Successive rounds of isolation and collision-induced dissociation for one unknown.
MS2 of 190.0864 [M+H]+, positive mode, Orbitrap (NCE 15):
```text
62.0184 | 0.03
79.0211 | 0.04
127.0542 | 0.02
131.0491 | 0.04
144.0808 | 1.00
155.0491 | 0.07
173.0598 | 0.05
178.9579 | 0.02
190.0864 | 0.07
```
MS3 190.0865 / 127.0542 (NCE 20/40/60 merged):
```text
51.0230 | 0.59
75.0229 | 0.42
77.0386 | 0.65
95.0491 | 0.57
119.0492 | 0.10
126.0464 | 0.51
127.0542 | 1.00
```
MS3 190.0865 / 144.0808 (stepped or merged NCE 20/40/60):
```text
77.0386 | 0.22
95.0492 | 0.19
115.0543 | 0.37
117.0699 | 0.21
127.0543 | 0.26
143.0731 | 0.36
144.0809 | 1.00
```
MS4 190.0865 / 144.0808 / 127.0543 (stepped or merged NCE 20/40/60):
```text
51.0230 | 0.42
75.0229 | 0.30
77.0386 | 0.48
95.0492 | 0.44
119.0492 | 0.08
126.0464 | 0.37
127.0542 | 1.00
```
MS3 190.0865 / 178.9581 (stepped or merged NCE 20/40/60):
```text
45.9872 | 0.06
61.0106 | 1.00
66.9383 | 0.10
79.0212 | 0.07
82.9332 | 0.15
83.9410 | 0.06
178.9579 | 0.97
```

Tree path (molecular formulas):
C11H12NO2+, minus CH5NO2 gives C10H7+
C11H12NO2+, minus CH2O2 gives C10H10N+, minus H3N gives C10H7+
Formula: C11H11NO2
Smiles: C#Cc1ccc(CC(N)C(=O)O)cc1
